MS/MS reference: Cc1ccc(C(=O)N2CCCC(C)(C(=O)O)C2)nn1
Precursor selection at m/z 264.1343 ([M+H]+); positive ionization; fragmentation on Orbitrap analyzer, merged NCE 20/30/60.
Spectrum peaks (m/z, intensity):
65.0384 = 42 <C5H5+> / 93.0446 = 11 <C5H5N2+> / 97.0885 = 7 <C6H11N+> / 139.0503 = 17 / 150.0663 = 10 <C7H8N3O+>
218.1290 = 100 <C12H16N3O+> / 246.1240 = 22 <C13H16N3O2+> / 264.1345 = 29 <C13H18N3O3+>
